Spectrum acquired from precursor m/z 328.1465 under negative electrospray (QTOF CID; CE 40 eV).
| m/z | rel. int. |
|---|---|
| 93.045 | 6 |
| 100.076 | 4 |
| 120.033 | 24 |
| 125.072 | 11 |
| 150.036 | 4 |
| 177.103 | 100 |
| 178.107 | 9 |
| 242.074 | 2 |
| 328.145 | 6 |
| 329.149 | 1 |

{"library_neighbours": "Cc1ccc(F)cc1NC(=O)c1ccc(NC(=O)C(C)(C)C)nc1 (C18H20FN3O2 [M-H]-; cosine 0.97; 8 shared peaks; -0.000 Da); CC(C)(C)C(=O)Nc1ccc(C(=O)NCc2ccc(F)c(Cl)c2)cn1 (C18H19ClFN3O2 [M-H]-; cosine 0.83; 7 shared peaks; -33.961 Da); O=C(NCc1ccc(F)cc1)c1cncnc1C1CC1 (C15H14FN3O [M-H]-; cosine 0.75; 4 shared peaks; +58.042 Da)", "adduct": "[M-H]-", "formula": "C18H20FN3O2", "precursor_ion": "C18H19FN3O2-", "fragments": "177.103 C10H13N2O-; 150.036 C8H5FNO-; 120.033 C6H4N2O-; 100.076 C5H10NO-; 93.045 C5H5N2-", "groups": "amide, benzene ring, pyridine, aryl fluoride", "smiles": "Cc1cc(NC(=O)c2ccc(NC(=O)C(C)(C)C)nc2)ccc1F"}
